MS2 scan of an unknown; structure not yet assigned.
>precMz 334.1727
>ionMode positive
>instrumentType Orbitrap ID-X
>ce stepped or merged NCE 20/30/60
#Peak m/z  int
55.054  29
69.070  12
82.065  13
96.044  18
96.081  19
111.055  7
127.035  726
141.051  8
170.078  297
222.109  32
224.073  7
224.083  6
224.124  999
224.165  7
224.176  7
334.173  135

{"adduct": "[M+H]+", "neutral_mass": "333.1653", "precursor_ion": "C18H22F2N3O+", "fragments": "224.124 C13H16F2N+, 170.078 C9H10F2N+, 127.035 C7H5F2+", "formula": "C18H21F2N3O", "rdbe": "9", "groups": "tertiary amine, benzene ring, piperidine, pyrimidine, aryl fluoride", "smiles": "Cc1cnc(OCC2CCCN(Cc3cc(F)cc(F)c3)C2)nc1"}
